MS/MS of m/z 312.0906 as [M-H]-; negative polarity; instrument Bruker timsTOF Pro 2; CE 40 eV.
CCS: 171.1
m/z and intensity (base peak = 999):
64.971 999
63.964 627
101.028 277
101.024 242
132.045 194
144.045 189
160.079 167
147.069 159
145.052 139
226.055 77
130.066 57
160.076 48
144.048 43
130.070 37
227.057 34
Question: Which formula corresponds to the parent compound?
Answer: C14H19NO5S
Question: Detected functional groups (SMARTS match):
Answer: carboxylic acid, methoxy, sulfonamide, benzene ring
Question: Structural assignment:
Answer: COc1ccc2c(c1)CN(S(=O)(=O)CCCC(=O)O)CC2
